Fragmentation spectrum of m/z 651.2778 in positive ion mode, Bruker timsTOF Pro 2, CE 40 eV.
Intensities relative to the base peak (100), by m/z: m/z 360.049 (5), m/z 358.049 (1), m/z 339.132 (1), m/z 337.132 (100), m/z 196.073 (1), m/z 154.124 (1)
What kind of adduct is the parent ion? [2M+Na]+. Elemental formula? C18H19FN2O2. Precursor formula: C36H38F2N4NaO4+. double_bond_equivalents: 10. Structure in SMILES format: Cc1ccc(-c2cncc(C(=O)N3CC(F)CC3CO)c2)cc1.
